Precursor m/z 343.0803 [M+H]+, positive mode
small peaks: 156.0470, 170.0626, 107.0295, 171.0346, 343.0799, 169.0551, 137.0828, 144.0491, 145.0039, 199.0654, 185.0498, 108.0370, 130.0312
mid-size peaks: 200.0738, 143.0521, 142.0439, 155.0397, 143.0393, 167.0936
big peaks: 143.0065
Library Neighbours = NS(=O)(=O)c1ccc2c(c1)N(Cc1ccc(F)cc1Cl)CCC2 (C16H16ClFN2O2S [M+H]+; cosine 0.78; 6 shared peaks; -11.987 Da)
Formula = C14H16ClFN4OS
Smiles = Cn1c(SCc2c(F)cccc2Cl)nnc1N1CCOCC1
Instrument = Bruker timsTOF Pro 2
Collision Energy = 40 eV
Ccs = 172.5
